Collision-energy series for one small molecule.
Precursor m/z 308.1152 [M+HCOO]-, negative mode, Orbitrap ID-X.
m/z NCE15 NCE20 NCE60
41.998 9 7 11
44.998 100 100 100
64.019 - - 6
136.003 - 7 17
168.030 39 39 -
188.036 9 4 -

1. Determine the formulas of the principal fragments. 168.030 C7H6NO4-, 136.003 C6H2NO3-, 44.998 CHO2-, 41.998 CNO-
2. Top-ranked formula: C11H18FNO5
3. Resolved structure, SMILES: C(C(=O)OC)C(NC(=O)OC(C)(C)C)C(=O)CF
4. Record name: Boc-D-FMK
